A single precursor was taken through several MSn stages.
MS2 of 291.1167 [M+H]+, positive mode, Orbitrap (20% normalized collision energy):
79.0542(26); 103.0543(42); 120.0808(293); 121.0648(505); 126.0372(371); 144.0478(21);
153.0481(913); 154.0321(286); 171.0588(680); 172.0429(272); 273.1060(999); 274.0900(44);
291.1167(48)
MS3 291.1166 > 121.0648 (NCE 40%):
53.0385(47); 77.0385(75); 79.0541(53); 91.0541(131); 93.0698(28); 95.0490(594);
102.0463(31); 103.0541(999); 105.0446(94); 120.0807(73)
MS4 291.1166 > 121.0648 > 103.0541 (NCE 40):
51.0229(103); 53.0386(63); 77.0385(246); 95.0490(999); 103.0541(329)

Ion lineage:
C15H19N2O2S+ -(C7H10N2OS)-> C8H9O+ -(H2O)-> C8H7+
{"formula": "C15H18N2O2S", "smiles": "c1cccc(C(CO)NC(=O)Cc2csc(CC)n2)c1"}
